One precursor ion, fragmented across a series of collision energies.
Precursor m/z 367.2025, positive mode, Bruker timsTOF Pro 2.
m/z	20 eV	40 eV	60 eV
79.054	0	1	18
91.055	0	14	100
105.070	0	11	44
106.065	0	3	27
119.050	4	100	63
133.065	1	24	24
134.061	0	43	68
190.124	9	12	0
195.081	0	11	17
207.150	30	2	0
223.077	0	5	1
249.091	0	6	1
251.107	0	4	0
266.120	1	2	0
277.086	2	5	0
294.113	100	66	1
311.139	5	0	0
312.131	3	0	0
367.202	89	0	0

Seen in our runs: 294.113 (C18H16NO3+) tops the low-energy scan, 91.055 (C7H7+) tops the high-energy scan.
Name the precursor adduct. [M+H]+. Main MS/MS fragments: 294.113 C18H16NO3+, 207.150 C12H19N2O+, 190.124 C12H16NO+, 134.061 C8H8NO+, 133.065 C9H9O+, 119.050 C8H7O+, 106.065 C7H8N+, 105.070 C8H9+. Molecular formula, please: C22H26N2O3. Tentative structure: CCC(C)NC(=O)c1cccc(CNC(=O)C2COc3ccccc3C2)c1. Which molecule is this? N-({3-[(butan-2-yl)carbamoyl]phenyl}methyl)-3,4-dihydro-2H-1-benzopyran-3-carboxamide.
